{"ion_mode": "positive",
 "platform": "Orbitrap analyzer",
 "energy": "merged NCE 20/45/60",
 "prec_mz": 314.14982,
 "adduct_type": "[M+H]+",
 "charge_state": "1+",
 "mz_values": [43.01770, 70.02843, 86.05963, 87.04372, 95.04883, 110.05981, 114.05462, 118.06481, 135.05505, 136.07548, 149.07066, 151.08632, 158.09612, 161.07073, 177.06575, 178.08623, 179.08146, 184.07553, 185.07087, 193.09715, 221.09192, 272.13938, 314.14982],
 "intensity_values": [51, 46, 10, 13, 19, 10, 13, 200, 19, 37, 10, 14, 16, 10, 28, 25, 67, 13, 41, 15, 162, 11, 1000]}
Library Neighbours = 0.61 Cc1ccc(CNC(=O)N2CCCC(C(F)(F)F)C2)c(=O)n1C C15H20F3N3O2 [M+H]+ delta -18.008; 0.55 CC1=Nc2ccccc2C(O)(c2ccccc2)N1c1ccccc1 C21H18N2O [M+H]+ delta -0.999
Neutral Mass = 313.1426
Candidate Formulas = C17H19N3O3 (-0.3 ppm), C8H21FN7O3P (-0.7 ppm), C9H23N5O5S (+1.8 ppm), C10H19N9OS (-2.5 ppm), C12H22F3N3OS (-3.3 ppm); 17 CHNOPSFCl formulas within 5 ppm
Formula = C17H19N3O3
Smiles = CC(=O)c1c(N2CCOCC2)nc(=O)n(-c2ccccc2)c1C
